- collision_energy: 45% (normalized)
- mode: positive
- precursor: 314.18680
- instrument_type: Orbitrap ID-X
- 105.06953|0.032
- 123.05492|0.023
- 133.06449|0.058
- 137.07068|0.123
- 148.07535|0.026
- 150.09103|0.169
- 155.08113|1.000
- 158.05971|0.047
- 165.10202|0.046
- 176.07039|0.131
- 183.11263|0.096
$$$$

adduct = [M+H]+
precursor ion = C18H24N3O2+
formula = C18H23N3O2
rdbe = 9
groups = amide, phenol, benzene ring, pyrazole
smiles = CCn1nc(C(C)C)cc1C(=O)N1CCc2ccc(O)cc2C1
